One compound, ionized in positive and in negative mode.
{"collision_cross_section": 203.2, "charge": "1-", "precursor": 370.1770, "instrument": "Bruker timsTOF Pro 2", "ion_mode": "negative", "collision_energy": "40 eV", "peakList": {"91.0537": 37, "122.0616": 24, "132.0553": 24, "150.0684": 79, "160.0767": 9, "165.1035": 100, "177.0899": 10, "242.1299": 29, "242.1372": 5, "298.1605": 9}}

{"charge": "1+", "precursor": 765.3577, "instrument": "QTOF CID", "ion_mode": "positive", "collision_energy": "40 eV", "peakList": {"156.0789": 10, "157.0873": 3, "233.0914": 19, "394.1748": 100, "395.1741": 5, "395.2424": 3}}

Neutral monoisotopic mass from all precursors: 371.1843 from 370.1770 as [M-H]-; 371.1842 from 765.3577 as [2M+Na]+.
Q: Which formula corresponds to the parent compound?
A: C20H25N3O4
Q: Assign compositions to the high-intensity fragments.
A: from the [M-H]- precursor, 165.1035 C9H13N2O-, 160.0767 C10H10NO-, 122.0616 C7H8NO-, 91.0537 C7H7-
Q: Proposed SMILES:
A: Cc1c(C(=O)N(Cc2ccccc2)C(C)C(=O)O)cnn1C1CCOCC1
